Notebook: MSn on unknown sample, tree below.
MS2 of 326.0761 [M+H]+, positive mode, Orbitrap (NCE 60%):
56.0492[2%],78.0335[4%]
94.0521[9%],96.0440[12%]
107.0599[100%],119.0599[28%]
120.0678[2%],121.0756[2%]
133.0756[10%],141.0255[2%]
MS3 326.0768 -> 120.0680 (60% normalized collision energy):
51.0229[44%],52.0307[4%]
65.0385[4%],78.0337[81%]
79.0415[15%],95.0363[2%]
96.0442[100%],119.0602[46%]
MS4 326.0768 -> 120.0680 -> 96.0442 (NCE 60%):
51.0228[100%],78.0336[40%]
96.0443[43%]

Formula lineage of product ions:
C14H14F2N3O2S+ -(C7H6F2NO2S)-> C7H8N2+
FORMULA: C14H13F2N3O2S
SMILES: O=S(=O)(NC1CN(c2ccccn2)C1)c1cc(F)cc(F)c1
